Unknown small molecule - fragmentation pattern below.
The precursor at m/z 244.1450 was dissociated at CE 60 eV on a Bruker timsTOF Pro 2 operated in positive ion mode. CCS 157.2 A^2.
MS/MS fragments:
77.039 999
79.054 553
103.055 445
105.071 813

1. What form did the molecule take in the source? [M+H]+
2. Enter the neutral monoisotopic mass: 243.1372
3. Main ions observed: 105.071 C8H9+; 103.055 C8H7+; 79.054 C6H7+; 77.039 C6H5+
4. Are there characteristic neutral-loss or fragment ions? 77.039 = phenyl
5. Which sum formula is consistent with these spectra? C14H17N3O
6. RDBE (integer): 8
7. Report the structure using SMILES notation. Cc1ccc(CNC(=O)c2n[nH]c(C)c2C)cc1
8. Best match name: 4,5-dimethyl-N-[(4-methylphenyl)methyl]-1H-pyrazole-3-carboxamide
